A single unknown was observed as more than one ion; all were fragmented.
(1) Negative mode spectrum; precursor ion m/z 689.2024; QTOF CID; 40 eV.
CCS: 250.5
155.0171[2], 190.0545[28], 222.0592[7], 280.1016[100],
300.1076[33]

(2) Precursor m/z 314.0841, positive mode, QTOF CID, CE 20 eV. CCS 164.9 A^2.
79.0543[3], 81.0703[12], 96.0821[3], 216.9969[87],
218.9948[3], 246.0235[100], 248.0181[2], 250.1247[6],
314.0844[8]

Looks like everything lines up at 345.1048 from 689.2024 as [2M-H]-; 345.1030 from 314.0841 as [M+H-CH3OH]+ neutral.
formula: C15H20FNO5S
fragments: from the [2M-H]- precursor, 300.1076 C14H19FNO3S-, 280.1016 C14H18NO3S-, 222.0592 C11H12NO2S-, 190.0545 C7H12NO3S-
smiles: COC1CC(CCNS(=O)(=O)c2cc(C)cc(C(=O)O)c2F)C1
